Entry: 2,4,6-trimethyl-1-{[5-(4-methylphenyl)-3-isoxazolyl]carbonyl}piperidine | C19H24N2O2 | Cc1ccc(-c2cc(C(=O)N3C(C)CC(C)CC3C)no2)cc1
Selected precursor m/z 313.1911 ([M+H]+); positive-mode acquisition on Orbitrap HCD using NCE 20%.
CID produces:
strong (>30%): 313.191 [C19H25N2O2+] 229.097 [C13H13N2O2+] 203.082 [C11H11N2O2+] 69.070 [C5H9+]
medium (5-30%): 154.123 [C9H16NO+] 119.049 [C8H7O+] 111.117 [C8H15+]
weak (<5%): 243.113 [C14H15N2O2+] 186.091 132.081 [C9H10N+] 70.029 [C3H4NO+]
